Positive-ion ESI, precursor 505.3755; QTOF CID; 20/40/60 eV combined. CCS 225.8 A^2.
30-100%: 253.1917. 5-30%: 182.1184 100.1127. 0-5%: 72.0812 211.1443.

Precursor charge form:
[2M+H]+
Molecular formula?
C14H24N2O2
Annotate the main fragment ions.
253.1917 C14H25N2O2+; 182.1184 C10H16NO2+; 100.1127 C6H14N+
Structure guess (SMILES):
CCCN(C(=O)C1CC(=O)N(C(C)C)C1)C1CC1
